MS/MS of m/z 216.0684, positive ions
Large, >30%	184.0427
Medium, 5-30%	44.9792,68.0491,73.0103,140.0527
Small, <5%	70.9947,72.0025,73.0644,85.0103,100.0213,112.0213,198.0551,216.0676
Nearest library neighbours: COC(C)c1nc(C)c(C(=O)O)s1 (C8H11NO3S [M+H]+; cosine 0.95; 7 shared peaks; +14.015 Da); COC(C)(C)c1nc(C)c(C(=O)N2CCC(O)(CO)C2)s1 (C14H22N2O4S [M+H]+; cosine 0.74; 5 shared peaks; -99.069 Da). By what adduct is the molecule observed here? [M+H]+. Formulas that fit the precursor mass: C10H6FN5 (+1.9 ppm), C9H13NO3S (-2.3 ppm), C6H11F2NO5 (+2.8 ppm), C7H7F2N5O (-3.5 ppm); 5 CHNOPSFCl formulas within 5 ppm. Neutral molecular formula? C9H13NO3S. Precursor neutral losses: CH4O (methanol) to 184.0427. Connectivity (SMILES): COC(C)(C)c1nc(C)c(C(=O)O)s1. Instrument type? Orbitrap ID-X. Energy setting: stepped or merged NCE 15/20/60.
